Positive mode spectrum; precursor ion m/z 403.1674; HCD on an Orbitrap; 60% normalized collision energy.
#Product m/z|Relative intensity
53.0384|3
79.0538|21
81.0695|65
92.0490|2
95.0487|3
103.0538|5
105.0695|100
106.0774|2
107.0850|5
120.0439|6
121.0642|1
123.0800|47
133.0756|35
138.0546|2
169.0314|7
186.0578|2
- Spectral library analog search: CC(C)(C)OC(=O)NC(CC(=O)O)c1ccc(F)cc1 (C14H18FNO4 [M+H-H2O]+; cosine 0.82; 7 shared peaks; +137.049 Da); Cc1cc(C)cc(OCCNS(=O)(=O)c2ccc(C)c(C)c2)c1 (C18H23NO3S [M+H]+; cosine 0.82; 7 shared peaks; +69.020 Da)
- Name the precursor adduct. [M+H]+
- Composition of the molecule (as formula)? C21H26N2O4S
- Give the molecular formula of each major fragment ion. 105.0695 C8H9+; 81.0695 C6H9+; 79.0538 C6H7+
- Detected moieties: sulfonamide, carbamate, benzene ring
- Canonical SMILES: C1CCC(NS(=O)(=O)c2cc(C)ccc2C)CC1OC(=O)Nc1ccccc1
